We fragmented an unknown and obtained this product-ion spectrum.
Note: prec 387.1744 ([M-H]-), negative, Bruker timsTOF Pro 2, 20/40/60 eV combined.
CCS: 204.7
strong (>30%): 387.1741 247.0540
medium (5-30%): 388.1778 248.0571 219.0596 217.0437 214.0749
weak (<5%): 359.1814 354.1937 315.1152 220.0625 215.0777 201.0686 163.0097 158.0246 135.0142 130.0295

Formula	C21H28N2O3S
Smiles	C1(=O)CSc2ccc(C(=O)N(C)C3CC(OCC)C34CCCCC4)cc2N1
